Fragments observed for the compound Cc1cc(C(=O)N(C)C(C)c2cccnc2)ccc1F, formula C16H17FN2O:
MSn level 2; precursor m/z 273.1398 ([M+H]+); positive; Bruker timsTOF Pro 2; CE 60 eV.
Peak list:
mz,intensity,formula
77.039,6,C6H5+
78.034,8,C5H4N+
79.042,9,C5H5N+
79.054,2,
80.050,28,C5H6N+
83.030,28,
89.039,3,C7H5+
93.058,9,
104.050,3,C7H6N+
106.065,51,C7H8N+
109.045,100,C7H6F+
121.076,6,C7H9N2+
135.048,4,C8H6FN+
137.040,24,C8H6FO+
150.071,4,C9H9FN+
239.099,4,C15H12FN2+
CCS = 168.9
